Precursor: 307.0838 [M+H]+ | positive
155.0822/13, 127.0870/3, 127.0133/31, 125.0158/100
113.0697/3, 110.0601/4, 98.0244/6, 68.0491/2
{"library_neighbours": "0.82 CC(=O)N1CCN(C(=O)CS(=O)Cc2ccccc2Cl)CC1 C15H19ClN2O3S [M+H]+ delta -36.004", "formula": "C15H15ClN2O3", "diagnostic_ions": "125.0158 = chlorobenzyl", "smiles": "O=C1CC(N(C(=O)Cc2ccccc2Cl)C2CC2)C(=O)N1", "instrument": "Bruker timsTOF Pro 2", "collision_energy": "40 eV", "ccs": "165.7"}
